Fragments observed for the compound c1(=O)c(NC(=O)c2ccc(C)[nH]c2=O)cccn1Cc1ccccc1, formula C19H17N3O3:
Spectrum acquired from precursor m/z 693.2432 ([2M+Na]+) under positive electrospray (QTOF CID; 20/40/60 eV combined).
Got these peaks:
158.0214	16 C7H5NNaO2+
201.1033	3 C12H13N2O+
223.0845	9 C12H12N2NaO+
358.1169	100 C19H17N3NaO3+
